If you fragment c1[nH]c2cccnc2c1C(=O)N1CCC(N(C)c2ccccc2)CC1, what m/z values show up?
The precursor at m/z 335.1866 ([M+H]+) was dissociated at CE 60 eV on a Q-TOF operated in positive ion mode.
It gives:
strong (>30%): 117.0453 [C7H5N2+] 145.0407 [C8H5N2O+]
medium (5-30%): 84.0806 [C5H10N+] 90.0348 [C6H4N+]
weak (<5%): 83.0618 98.0844
